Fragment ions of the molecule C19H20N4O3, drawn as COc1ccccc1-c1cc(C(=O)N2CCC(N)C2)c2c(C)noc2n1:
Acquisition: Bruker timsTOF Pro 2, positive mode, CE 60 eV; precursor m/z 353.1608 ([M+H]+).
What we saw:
78.034 63 [C5H4N+]; 170.061 29; 197.072 30 [C12H9N2O+]; 198.079 27 [C12H10N2O+]; 207.079 29; 211.051 87 [C12H7N2O2+]; 223.066 64; 224.057 28 [C13H8N2O2+]; 225.063 30; 226.073 36 [C13H10N2O2+]; 241.084 28; 250.061 34 [C14H8N3O2+]; 251.068 69; 253.061 39 [C14H9N2O3+]; 268.071 48 [C14H10N3O3+]; 278.057 100 [C15H8N3O3+]
